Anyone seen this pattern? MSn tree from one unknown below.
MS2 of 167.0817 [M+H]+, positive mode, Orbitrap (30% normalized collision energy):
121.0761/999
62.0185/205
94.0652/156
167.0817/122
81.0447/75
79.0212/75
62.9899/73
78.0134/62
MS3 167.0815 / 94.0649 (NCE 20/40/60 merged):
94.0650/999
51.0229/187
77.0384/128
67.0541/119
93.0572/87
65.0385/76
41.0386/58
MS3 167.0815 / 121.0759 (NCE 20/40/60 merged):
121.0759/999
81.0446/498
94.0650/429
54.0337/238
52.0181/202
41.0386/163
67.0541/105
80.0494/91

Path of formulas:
C8H11N2O2+, minus CH2O2 gives C7H9N2+
formula: C8H10N2O2
smiles: C1CC1c1ccn(CC(=O)O)n1
